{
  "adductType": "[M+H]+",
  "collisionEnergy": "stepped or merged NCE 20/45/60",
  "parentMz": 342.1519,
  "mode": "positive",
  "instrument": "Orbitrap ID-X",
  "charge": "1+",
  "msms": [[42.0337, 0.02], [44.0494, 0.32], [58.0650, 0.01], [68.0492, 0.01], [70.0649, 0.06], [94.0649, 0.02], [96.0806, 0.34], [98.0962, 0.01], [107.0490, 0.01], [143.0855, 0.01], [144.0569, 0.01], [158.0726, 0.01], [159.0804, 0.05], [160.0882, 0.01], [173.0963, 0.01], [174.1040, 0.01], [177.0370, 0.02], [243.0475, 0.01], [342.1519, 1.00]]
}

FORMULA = C20H23NO2S
SMILES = C1(C2CCN(C)CC2)Oc2ccccc2Sc2ccc(OC)cc21
